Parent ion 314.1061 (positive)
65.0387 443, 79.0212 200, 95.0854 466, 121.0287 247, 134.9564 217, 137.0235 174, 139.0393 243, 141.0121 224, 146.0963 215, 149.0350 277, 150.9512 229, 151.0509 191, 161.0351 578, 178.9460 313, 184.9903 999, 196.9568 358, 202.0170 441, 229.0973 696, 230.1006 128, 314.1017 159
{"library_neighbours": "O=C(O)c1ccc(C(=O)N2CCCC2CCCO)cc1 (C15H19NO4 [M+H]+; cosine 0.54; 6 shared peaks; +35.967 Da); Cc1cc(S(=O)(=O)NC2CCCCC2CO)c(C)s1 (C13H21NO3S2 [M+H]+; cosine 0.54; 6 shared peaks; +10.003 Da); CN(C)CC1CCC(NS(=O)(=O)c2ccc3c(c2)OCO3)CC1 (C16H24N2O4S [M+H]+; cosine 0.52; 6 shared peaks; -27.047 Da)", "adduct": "[M+H]+", "formula": "C14H19NO5S", "smiles": "CC(C)C(C)CC(=O)NS(=O)(=O)c1ccc2c(c1)OCO2", "instrument": "Orbitrap ID-X", "collision_energy": "stepped or merged NCE 20/30/60"}
